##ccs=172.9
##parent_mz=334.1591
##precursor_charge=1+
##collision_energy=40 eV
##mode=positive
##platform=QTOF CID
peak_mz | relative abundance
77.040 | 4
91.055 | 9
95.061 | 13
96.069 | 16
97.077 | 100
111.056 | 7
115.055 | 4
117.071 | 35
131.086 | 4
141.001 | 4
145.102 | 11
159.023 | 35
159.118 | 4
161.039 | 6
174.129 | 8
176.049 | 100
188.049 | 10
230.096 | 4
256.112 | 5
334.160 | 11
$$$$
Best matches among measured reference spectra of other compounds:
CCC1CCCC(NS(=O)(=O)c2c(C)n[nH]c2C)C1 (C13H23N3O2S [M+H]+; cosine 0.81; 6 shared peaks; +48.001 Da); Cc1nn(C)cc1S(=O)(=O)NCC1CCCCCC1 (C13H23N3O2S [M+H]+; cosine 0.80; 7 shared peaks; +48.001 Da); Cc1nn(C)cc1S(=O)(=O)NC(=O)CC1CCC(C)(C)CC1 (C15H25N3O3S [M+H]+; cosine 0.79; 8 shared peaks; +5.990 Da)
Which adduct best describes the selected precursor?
[M+H]+
Candidate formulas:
C17H23N3O2S (+2.2 ppm), C18H24NO3P (+7.3 ppm), C14H27N3O2S2 (-7.9 ppm); 47 CHNOPSFCl formulas within 10 ppm
Formula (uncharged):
C17H23N3O2S
Identify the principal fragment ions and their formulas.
256.112 C11H18N3O2S+, 174.129 C12H16N+, 145.102 C11H13+, 117.071 C9H9+, 97.077 C5H9N2+, 96.069 C5H8N2+, 95.061 C5H7N2+, 91.055 C7H7+
Connectivity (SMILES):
Cc1cnn(C)c1S(=O)(=O)N1CC(C)(C)CC1c1ccccc1
